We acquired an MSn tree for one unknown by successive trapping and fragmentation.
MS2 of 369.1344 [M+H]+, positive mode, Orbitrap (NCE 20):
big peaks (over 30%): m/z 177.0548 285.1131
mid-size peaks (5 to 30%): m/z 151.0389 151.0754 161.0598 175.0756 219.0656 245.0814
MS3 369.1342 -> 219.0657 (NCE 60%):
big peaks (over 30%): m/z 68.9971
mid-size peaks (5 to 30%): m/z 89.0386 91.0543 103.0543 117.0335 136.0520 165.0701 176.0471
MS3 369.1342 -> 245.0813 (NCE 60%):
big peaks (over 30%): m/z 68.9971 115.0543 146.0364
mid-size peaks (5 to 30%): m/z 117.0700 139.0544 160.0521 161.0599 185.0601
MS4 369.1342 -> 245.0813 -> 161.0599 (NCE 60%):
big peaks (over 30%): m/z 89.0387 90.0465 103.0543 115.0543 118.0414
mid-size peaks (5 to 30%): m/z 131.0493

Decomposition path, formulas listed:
C21H21O6+ -(C9H10O2)-> C12H11O4+
C21H21O6+ -(C7H8O2)-> C14H13O4+ -(C4H4O2)-> C10H9O2+
Q: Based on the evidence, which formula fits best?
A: C21H20O6
Q: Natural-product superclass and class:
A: Shikimates and Phenylpropanoids; Diarylheptanoids; Linear diarylheptanoids
Q: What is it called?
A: curcumin
Q: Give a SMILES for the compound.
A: COc1cc(C=CC(=O)CC(=O)C=Cc2ccc(O)c(OC)c2)ccc1O
Q: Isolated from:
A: Curcuma longa, Curcuma xanthorrhiza, Zingiber zerumbet and others
